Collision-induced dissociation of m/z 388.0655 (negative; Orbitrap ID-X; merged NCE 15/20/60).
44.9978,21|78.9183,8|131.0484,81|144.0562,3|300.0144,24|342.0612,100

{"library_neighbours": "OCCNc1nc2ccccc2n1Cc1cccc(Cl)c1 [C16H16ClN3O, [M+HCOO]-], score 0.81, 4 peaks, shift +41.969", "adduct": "[M+HCOO]-", "neutral_mass": "343.0684", "formula": "C17H18BrN3", "rdbe": "10", "name": "N-[(4-BROMOPHENYL)METHYL]-1-(PROPAN-2-YL)-1H-1,3-BENZODIAZOL-2-AMINE", "smiles": "N(Cc1ccc(Br)cc1)c1nc2ccccc2n1C(C)C"}
